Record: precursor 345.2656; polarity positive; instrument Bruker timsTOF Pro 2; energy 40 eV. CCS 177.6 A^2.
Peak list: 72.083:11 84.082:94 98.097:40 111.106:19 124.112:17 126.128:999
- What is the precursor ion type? [M+H]+
- From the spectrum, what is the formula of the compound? C20H32N4O
- Translate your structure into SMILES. CCCN1CCC(N2CCN(C(=O)CCc3cccnc3)CC2)CC1
